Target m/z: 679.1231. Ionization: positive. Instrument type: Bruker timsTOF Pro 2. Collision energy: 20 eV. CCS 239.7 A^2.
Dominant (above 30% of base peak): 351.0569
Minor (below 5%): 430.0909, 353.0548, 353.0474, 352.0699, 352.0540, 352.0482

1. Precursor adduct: [2M+Na]+
2. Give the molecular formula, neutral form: C12H16N4O3S2
